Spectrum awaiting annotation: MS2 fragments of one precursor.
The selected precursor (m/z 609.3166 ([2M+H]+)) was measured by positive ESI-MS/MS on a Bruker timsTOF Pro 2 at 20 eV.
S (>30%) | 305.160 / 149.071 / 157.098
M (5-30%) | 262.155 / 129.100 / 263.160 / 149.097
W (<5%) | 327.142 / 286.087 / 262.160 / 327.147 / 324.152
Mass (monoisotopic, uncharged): 304.1535. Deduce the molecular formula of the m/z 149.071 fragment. C8H9N2O+. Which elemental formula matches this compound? C15H20N4O3. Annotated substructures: amide; urea; benzene ring. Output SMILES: CCC(C)C(NC(N)=O)C(=O)Nc1ccc2oc(C)nc2c1.
